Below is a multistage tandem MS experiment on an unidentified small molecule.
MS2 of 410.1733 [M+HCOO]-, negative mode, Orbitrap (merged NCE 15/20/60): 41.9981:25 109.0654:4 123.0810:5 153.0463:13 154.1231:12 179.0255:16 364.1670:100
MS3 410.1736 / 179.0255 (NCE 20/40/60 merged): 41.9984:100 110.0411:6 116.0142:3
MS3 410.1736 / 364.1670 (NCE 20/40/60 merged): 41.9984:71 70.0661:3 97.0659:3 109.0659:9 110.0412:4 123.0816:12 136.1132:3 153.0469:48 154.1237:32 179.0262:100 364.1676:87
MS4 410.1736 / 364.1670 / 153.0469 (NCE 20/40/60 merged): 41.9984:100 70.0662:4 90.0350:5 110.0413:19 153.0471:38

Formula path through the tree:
C19H25FN3O6-, minus CH2O2 gives C18H23FN3O4-, minus C11H17NO3 gives C7H6FN2O-
Question: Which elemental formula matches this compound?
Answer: C18H24FN3O4
Question: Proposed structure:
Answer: C1(C2COCCN2C(=O)Nc2ccc(F)c(C(N)=O)c2)CCCCC1O
